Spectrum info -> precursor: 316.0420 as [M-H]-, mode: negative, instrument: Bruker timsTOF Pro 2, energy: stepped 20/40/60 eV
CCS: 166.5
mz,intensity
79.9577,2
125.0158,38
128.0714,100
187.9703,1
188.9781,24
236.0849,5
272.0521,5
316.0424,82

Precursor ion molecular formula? C13H15ClNO4S-
Annotate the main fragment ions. 272.0521 C12H15ClNO2S-; 188.9781 C7H6ClO2S-; 128.0714 C6H10NO2-; 125.0158 C7H6Cl-
Candidate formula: C13H16ClNO4S
Substructures: carboxylic acid, sulfonamide, benzene ring, piperidine, aryl chloride
SMILES: O=C(O)C1CCCCN1S(=O)(=O)Cc1ccccc1Cl
